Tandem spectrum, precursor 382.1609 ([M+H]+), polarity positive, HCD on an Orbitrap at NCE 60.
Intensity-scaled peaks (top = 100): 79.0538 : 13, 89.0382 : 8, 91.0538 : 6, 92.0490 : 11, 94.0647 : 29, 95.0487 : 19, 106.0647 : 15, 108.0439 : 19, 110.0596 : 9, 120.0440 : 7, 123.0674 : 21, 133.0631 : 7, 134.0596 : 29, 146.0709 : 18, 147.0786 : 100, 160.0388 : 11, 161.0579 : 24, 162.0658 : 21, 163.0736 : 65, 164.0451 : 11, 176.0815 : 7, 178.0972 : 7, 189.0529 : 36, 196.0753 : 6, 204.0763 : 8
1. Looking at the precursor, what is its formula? C18H20N7O3+
2. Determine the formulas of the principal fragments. 162.0658 C8H8N3O+, 147.0786 C8H9N3+, 146.0709 C8H8N3+, 134.0596 C8H8NO+, 106.0647 C7H8N+, 94.0647 C6H8N+, 92.0490 C6H6N+, 79.0538 C6H7+
3. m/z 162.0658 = C8H8N3O+
4. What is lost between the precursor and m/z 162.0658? C10H12N4O2
5. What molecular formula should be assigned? C18H19N7O3
6. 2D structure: n1nnc(C)n1-c1cc(NC(=O)NCc2cccc(C(N)=O)c2)ccc1OC
